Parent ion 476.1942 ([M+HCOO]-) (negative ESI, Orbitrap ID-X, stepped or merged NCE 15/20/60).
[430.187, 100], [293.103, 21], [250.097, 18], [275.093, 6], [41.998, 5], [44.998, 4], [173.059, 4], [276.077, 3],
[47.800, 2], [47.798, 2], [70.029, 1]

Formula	C24H25N5O3
Precursor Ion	C25H26N5O5-
Fragments	430.187 C24H24N5O3-, 293.103 C16H13N4O2-, 276.077 C16H10N3O2-, 250.097 C15H12N3O-, 173.059 C9H7N3O-, 41.998 CNO-
Groups	amide, benzene ring, piperidine, pyrazole
Name	Btk inhibitor 2
Smiles	C=CC(=O)N1CCCC(n2nc(-c3ccc(Oc4ccccc4)cc3)c(C(N)=O)c2N)C1
